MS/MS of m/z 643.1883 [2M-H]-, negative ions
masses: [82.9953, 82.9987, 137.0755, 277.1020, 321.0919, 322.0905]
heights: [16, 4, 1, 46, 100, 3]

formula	C15H18N2O4S
fragments	82.9953 C4H3S-
smiles	O=C(NC1CCN(C(=O)C2(C(=O)O)CC2)CC1)c1ccsc1
instrument	Bruker timsTOF Pro 2
collision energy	stepped 20/40/60 eV
ccs	245.7
